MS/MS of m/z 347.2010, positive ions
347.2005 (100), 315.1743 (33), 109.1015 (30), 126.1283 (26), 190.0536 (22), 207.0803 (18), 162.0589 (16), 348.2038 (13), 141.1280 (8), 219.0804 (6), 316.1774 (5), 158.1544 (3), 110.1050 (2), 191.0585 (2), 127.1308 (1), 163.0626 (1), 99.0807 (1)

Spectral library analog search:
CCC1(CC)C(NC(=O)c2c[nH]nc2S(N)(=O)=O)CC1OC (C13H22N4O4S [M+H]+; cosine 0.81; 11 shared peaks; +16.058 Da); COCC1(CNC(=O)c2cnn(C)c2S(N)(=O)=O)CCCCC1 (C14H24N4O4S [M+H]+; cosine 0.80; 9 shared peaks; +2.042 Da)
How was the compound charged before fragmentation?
[M+H]+
So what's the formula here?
C16H30N2O4S
Unsaturation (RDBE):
3
Annotation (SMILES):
CCC1(CC)C(NC(=O)C2CCCN(S(C)(=O)=O)C2)CC1OC
Instrument:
Bruker timsTOF Pro 2
Which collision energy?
20 eV
Collision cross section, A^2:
177.4
